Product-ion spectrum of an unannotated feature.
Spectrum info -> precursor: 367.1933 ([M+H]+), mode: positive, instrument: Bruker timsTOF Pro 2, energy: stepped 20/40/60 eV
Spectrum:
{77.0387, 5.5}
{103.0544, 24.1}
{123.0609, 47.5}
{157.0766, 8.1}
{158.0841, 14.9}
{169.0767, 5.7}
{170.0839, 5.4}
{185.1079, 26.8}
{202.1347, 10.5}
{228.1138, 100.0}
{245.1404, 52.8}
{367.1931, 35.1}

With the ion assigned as [M+H]+, the free molecule has mass 367.1933 - 1.0073 = 366.1860.
56 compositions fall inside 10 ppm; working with C21H23FN4O (+1.2 ppm; RDBE 12).
Working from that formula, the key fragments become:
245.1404 C13H17N4O+, loss of C8H7F
228.1138 C13H14N3O+, loss of C8H10FN
158.0841 C10H10N2+, loss of C11H14FN2O
123.0609 C8H8F+, loss of C13H16N4O
103.0544 C8H7+, loss of C13H17FN4O
Substructure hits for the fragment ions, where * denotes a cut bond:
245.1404 *NC(=O)N1CCC(c2nc3ccccc3[nH]2)CC1
228.1138 *C(=O)N1CCC(c2nc3ccccc3[nH]2)CC1
123.0609 *C(C)c1ccc(F)cc1
103.0544 *c1ccc(C(*)C)cc1
Pretty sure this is CC(NC(=O)N1CCC(c2nc3ccccc3[nH]2)CC1)c1ccc(F)cc1 - formula checks out as C21H23FN4O.
